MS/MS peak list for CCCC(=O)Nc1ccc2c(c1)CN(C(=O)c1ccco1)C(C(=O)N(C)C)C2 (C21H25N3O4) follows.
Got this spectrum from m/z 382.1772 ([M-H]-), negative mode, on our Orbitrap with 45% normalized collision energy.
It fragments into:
| m/z | rel. int. |
|---|---|
| 382.177 | 38 |
| 201.103 | 24 |
| 188.107 | 100 |
| 156.020 | 52 |
| 110.024 | 31 |
| 41.998 | 23 |
